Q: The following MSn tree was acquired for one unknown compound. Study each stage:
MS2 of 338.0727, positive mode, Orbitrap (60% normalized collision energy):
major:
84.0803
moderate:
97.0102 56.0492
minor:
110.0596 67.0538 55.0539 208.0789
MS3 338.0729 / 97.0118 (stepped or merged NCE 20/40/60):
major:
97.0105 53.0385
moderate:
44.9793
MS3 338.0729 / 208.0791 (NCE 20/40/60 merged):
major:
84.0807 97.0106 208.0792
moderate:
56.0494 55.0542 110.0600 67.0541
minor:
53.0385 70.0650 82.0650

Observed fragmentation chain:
C15H17ClN3O2S+, minus C4H3ClN2O gives C11H14NOS+
Which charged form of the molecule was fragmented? [M+H]+. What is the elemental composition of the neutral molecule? C15H16ClN3O2S. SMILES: O=C(Cc1cccs1)N1CCCC(Oc2ncc(Cl)cn2)C1.
